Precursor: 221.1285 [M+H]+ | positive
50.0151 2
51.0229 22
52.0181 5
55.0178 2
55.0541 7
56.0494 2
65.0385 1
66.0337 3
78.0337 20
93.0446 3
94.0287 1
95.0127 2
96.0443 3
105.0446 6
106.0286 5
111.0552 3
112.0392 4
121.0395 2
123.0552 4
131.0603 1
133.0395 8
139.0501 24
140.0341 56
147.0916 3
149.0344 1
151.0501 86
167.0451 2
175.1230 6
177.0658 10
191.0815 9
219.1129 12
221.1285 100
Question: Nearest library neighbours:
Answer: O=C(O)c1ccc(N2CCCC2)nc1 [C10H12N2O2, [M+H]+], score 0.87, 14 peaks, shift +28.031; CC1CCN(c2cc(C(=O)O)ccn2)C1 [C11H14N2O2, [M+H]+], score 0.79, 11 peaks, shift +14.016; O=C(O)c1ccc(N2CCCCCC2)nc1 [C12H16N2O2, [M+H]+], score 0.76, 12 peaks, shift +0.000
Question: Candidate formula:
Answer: C12H16N2O2
Question: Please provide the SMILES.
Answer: CC1CCN(c2ccc(C(=O)O)cn2)CC1
Question: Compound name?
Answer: 6-(4-methylpiperidin-1-yl)pyridine-3-carboxylic acid
Question: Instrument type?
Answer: Orbitrap ID-X, MSn scans merged into one pseudo-MS2
Question: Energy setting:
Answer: stepped or merged NCE 20/40/45/60
